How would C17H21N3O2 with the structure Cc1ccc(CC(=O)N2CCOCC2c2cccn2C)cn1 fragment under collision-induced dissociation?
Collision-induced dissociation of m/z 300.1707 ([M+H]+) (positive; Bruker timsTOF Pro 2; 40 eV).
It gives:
77.039 3 C6H5+
79.055 3 C6H7+
86.061 16 C4H8NO+
94.066 3 C6H8N+
96.081 7 C6H10N+
106.066 42 C7H8N+
107.073 32 C7H9N+
124.076 18 C7H10NO+
134.060 100 C8H8NO+
177.103 35 C10H13N2O+
